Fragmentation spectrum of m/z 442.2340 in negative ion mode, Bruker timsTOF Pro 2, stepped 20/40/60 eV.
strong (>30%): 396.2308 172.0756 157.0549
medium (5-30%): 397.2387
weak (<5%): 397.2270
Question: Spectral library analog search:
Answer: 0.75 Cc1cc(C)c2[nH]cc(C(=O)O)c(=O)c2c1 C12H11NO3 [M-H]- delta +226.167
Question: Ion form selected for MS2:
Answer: [M+HCOO]-
Question: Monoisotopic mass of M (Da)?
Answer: 397.2365
Question: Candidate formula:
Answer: C23H31N3O3
Question: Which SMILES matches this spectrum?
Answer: COc1ccc2nc(C)c(C(=O)NCC3(N4CCOCC4)CCCCC3)cc2c1
